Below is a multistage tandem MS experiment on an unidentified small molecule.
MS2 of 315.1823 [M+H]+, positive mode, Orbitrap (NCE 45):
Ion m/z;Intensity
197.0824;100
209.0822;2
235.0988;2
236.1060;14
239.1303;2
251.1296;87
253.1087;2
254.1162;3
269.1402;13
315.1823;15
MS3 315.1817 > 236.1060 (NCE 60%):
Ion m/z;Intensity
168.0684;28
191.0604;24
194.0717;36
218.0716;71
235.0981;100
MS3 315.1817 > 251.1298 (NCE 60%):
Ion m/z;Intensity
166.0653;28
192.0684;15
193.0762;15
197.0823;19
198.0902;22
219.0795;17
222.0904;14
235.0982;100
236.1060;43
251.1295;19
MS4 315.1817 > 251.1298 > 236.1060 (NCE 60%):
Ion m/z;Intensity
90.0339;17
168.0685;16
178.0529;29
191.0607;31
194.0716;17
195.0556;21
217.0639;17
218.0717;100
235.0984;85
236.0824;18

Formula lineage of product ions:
C17H23N4O2+ -(C2H8O2)-> C15H15N4+ -(CH3)-> C14H12N4+
FORMULA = C17H22N4O2
CLASS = Quinolines and derivatives / Imidazoquinolines
SMILES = CCOCc1nc2c(N)nc3ccccc3c2n1CC(C)(C)O
